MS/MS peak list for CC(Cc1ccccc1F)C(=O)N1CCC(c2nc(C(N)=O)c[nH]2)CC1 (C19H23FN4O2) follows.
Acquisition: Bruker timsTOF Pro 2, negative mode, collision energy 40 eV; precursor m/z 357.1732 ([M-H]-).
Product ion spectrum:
                 mz  Relative intensity                 Ion
            121.078                   4
            148.088                  15            C8H10N3-
            150.103                  78            C8H12N3-
            160.076                  39           C10H10NO-
            164.083                   5           C8H10N3O-
            191.095                  34
            193.110                 100
            357.173                  97        C19H22FN4O2-
